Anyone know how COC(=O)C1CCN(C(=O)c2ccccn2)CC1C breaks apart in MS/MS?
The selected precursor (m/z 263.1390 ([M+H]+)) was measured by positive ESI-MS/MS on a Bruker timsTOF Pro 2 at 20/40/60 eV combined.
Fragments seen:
INTENSE (> 30 %): 78.0350 203.1191 231.1140 263.1397
MODERATE (5–30 %): 106.0301 135.0565
FAINT (≤ 5 %): 96.0816
